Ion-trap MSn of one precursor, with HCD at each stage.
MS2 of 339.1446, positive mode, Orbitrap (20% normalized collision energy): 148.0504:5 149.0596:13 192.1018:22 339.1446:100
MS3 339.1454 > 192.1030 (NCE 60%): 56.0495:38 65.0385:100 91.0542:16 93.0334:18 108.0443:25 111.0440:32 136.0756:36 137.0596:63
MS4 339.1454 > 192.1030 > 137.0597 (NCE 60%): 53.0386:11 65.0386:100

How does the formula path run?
C18H19N4O3+ -(C7H5N3O)-> C11H14NO2+ -(C3H5N)-> C8H9O2+
adduct: [M+H]+
formula: C18H18N4O3
smiles: CCN(Cc1ccc2c(c1)OCCO2)C(=O)c1cnc2nc[nH]c2c1
